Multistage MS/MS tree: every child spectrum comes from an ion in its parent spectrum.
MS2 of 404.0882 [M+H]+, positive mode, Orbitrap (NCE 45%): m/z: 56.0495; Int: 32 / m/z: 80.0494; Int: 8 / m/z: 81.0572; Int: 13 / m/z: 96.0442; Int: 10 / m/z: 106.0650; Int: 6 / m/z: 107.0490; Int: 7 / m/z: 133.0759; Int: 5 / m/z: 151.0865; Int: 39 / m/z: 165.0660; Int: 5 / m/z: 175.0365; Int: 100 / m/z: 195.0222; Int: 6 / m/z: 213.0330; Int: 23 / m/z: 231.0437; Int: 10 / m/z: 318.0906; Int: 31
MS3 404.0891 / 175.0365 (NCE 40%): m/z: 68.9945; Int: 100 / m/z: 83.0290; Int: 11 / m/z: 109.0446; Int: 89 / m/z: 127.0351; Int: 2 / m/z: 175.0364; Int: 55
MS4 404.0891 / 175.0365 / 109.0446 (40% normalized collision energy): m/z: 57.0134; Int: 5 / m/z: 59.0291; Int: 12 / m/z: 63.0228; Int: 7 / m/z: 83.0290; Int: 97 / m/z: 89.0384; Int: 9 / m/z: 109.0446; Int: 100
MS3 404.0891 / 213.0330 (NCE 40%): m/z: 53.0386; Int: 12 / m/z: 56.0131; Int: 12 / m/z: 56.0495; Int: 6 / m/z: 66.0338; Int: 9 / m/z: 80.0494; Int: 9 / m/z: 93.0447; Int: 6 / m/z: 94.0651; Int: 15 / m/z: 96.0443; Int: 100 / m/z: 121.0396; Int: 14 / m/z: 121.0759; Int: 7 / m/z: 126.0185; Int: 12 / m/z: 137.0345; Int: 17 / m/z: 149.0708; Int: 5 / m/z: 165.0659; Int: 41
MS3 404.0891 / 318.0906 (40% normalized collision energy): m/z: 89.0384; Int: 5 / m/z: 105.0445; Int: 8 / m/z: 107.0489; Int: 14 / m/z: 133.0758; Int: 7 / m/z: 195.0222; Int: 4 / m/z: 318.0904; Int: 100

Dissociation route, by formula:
C16H17F3N3O4S+, minus C8H11N3O3S gives C8H6F3O+
C16H17F3N3O4S+, minus C8H8F3NO gives C8H9N2O3S+
C16H17F3N3O4S+, minus CHF3O gives C15H16N3O3S+
{"formula": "C16H16F3N3O4S", "smiles": "c1cc(CNS(=O)(=O)c2cc3n(c2)CCCNC3=O)ccc1OC(F)(F)F", "name": "1-OXO-N-{[4-(TRIFLUOROMETHOXY)PHENYL]METHYL}-1H,2H,3H,4H,5H-PYRROLO[1,2-A][1,4]DIAZEPINE-8-SULFONAMIDE"}
